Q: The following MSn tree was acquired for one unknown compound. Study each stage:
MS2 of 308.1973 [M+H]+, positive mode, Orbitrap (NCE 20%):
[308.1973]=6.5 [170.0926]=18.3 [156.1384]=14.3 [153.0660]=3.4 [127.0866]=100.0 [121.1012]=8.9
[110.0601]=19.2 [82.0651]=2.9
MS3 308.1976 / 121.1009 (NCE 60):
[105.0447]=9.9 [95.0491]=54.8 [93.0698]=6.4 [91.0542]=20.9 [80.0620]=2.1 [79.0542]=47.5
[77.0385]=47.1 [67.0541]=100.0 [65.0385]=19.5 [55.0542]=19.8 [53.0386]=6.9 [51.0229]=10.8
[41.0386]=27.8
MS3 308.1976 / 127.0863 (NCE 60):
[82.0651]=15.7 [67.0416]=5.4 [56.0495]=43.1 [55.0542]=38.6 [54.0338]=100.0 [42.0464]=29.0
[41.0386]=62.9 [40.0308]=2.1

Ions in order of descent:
C16H26N3O3+, minus C7H13N3O3 gives C9H13+
C16H26N3O3+, minus C10H15NO2 gives C6H11N2O+
formula	C16H25N3O3
smiles	CCc1nc(CNC(=O)NC2CCOC23CCCCC3)co1
